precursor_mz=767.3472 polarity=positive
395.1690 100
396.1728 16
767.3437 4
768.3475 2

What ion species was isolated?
[2M+Na]+
Formula:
C19H24N4O4
Ion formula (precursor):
C38H48N8NaO8+
MS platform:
Bruker timsTOF Pro 2
CE:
20 eV
CCS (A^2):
264.0
